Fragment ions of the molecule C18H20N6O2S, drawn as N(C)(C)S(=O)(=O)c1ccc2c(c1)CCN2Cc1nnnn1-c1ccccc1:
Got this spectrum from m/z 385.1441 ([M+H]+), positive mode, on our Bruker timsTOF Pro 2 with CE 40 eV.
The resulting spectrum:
276.1252	43	C16H14N5+
248.1188	376
247.1108	53
239.0842	66	C11H15N2O2S+
221.1072	41
206.0857	25
160.0748	194
156.0685	128
147.0684	74
134.0606	38
131.0736	436	C9H9N+
131.0608	999
130.0656	222	C9H8N+
117.0575	284	C8H7N+
116.0502	23	C8H6N+
104.0496	71
103.0546	46	C8H7+
93.0579	24
77.0389	35	C6H5+
Collision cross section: 193.4
